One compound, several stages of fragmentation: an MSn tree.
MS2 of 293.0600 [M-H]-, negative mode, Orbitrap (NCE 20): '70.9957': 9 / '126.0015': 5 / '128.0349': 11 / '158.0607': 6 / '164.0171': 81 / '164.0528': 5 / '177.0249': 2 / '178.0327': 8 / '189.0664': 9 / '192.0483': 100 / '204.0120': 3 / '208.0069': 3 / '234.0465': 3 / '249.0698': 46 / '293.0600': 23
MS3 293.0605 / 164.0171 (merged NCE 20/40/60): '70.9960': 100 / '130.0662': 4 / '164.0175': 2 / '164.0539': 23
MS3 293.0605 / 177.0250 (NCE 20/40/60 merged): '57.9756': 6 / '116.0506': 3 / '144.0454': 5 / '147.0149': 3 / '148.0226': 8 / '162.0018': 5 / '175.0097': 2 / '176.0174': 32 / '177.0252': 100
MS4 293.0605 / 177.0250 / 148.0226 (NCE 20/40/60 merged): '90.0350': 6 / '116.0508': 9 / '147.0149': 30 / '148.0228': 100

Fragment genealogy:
C13H13N2O4S-, minus C5H7NO3 gives C8H6NOS-
FORMULA: C13H14N2O4S
SMILES: C(=O)(O)C(C)N(C)C(=O)c1nc(-c2ccco2)sc1C
